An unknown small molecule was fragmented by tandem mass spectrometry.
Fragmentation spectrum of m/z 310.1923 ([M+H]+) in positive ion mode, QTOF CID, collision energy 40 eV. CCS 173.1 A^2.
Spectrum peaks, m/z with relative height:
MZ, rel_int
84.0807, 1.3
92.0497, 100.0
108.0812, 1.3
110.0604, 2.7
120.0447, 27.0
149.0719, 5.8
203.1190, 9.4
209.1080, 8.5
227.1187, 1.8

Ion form [M+H]+; neutral M computed as 310.1923 - 1.0073 = 309.1850.
Within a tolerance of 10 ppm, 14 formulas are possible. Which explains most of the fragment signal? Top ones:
C16H24FN3O2 -0.7 ppm, 90%
C19H23N3O +2.9 ppm, 96%
C16H27N3OS -8.0 ppm, 90%
The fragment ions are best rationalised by C19H23N3O (delta +2.9 ppm, RDBE 10).
Here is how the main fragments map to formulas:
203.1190 C12H15N2O+, loss of C7H9N
149.0719 C8H9N2O+, loss of C11H15N
120.0447 C7H6NO+, loss of C12H18N2
92.0497 C6H6N+, loss of C13H18N2O
Fragment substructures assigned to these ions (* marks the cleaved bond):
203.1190 *C1CCN(C(=O)c2cccc(C)n2)CC1
120.0447 *C(=O)c1cccc(C)n1
92.0497 *c1cccc(C)n1
Conclusion: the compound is Cc1cccc(NC2CCN(C(=O)c3cccc(C)n3)CC2)c1, formula C19H23N3O.
